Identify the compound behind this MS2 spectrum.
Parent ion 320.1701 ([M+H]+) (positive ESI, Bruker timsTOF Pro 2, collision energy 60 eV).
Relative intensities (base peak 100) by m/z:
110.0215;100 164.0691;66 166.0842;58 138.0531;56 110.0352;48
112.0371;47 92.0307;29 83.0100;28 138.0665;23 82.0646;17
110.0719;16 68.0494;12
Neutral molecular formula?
C13H20F3N5O
Top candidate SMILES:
CCn1cc(NC(=O)NCC2CCN(CC(F)(F)F)C2)cn1
Name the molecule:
3-(1-ethyl-1H-pyrazol-4-yl)-1-{[1-(2,2,2-trifluoroethyl)pyrrolidin-3-yl]methyl}urea
